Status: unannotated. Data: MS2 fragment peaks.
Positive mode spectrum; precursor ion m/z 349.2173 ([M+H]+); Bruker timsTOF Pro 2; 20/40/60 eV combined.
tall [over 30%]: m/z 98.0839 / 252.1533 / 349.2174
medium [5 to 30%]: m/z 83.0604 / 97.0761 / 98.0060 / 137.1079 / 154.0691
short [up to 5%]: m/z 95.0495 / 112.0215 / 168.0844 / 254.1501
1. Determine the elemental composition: C17H28N6S
2. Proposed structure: CCn1ncnc1CN1CCN(Cc2csc(C(C)(C)C)n2)CC1
